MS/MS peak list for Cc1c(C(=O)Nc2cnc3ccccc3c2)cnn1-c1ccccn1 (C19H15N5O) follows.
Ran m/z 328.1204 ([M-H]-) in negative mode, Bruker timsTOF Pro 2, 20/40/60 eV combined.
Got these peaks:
93.0460 (rel. 28)
116.0514 (rel. 16)
117.0473 (rel. 3)
143.0616 (rel. 100)
158.0725 (rel. 21)
184.0514 (rel. 5)
328.1210 (rel. 37)
